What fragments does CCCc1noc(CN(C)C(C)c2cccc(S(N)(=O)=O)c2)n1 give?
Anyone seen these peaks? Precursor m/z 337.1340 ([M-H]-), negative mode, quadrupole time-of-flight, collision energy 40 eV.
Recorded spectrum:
30-100%:
182.0280 [C8H8NO2S-], 183.0355
5-30%:
79.9817 [H2NO2S-], 118.0661, 225.0708 [C10H13N2O2S-]
0-5%:
161.1080, 168.0254
